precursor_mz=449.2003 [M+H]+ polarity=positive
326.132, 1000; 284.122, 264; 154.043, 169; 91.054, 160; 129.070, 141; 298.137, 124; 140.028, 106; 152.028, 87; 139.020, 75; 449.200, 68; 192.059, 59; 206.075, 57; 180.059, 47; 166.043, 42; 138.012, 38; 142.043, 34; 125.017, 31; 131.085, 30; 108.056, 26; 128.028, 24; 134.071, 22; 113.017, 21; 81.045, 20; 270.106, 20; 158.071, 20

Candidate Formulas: C16H32Cl2F2N6O2 (-0.4 ppm), C25H28N4O2S (-0.6 ppm), C23H22F2N8 (-1.2 ppm), C27H29ClN2O2 (+2.8 ppm); 97 CHNOPSFCl formulas within 5 ppm
Formula: C25H28N4O2S
Rdbe: 14
Groups: amide, methoxy, thioether, benzene ring, piperidine
Smiles: COc1ccccc1NC(=O)CSc1nccnc1N1CCC(Cc2ccccc2)CC1
Instrument: Orbitrap ID-X, MSn scans merged into one pseudo-MS2
Collision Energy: merged NCE 15/20/40/60
